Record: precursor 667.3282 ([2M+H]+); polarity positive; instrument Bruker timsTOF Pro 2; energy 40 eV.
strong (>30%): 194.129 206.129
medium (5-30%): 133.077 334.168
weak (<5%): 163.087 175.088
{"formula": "C16H20FN5O2", "groups": "amide, lactam, pyrazole, aryl fluoride", "smiles": "O=C1CCC(CNC(=O)c2cc(F)c[nH]2)C(c2cnn(C)c2)N1C"}
